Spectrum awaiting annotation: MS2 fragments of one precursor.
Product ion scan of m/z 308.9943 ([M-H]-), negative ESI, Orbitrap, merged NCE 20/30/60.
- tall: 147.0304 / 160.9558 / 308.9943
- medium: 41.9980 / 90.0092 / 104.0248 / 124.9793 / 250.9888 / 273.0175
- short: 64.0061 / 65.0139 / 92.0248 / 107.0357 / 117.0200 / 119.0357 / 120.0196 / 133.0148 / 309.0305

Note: [M-H]- assumed; M = 308.9943 + 1.0073 = 310.0016 Da.
Entry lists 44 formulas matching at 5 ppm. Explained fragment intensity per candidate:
C9H4FN6O4P 0.0 ppm, 75%
C11H8ClN4O3P -2.2 ppm, 89%
C12H8Cl2N4O2 -2.8 ppm, 100%
C7H5ClF2N6O4 -4.2 ppm, 78%
Fragment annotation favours C12H8Cl2N4O2, with a -2.8 ppm error and RDBE of 10.
The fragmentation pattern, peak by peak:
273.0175 C12H6ClN4O2-, loss of hydrogen chloride (ClH)
160.9558 C6H3Cl2O-, loss of C6H4N4O
147.0304 C6H3N4O-, loss of C6H4Cl2O
133.0148 C5HN4O-, loss of C7H6Cl2O
124.9793 C6H2ClO-, loss of C6H5ClN4O
119.0357 C5H3N4-, loss of C7H4Cl2O2
104.0248 C5H2N3-, loss of C7H5Cl2NO2
90.0092 C4N3-, loss of C8H7Cl2NO2
41.9980 CNO-, loss of C11H7Cl2N3O; cyanate
The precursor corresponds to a C12H8Cl2N4O2 species with structure N#Cc1cn[nH]c1NC(=O)COc1ccc(Cl)cc1Cl.
